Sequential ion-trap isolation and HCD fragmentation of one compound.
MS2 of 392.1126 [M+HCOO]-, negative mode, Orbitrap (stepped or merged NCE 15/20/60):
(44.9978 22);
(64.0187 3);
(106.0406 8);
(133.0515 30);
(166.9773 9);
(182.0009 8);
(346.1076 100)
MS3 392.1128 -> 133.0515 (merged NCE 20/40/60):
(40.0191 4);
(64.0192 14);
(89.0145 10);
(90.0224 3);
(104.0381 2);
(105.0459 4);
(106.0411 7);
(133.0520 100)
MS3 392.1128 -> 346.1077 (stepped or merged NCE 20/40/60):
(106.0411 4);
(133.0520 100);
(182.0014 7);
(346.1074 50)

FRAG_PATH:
C17H19ClN5O4- -(C11H14ClNO4)-> C6H5N4-
C17H19ClN5O4- -(CH2O2)-> C16H17ClN5O2-
What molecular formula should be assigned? C16H18ClN5O2
Candidate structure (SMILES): CCOc1c(Cl)cc(CNc2ccc3nc(C)nn3n2)cc1OC
